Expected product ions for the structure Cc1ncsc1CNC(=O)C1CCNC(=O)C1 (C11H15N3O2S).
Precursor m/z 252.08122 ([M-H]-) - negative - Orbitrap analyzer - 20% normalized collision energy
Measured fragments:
# above 30% of base peak
141.06661; 252.08138
# 5-30%
41.99807; 57.97516; 98.00669; 153.06662; 225.07019
# below 5%
96.04504
